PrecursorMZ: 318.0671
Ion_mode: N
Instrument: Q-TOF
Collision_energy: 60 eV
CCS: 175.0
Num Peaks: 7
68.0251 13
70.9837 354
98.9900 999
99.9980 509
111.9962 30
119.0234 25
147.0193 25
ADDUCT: [M-H]-
FORMULA: C13H13N5O3S
SMILES: COc1ccc(-c2noc(CSc3nnc[nH]3)n2)cc1OC
